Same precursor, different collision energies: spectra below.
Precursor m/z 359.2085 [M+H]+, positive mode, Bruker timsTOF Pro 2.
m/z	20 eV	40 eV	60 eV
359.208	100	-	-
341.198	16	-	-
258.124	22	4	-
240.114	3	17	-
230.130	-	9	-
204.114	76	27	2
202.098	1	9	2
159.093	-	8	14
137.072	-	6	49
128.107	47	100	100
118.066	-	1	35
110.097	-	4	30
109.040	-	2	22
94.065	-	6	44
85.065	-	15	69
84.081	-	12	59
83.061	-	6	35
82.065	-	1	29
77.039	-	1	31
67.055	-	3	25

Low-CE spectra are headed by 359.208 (C19H27N4O3+); high-CE spectra are headed by 128.107 (C7H14NO+).
FORMULA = C19H26N4O3
SMILES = Cc1c(NC(=O)C(C)NCC2CCCO2)c(=O)n(-c2ccccc2)n1C
NAME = N-(1,5-dimethyl-3-oxo-2-phenyl-2,3-dihydro-1H-pyrazol-4-yl)-2-{[(oxolan-2-yl)methyl]amino}propanamide
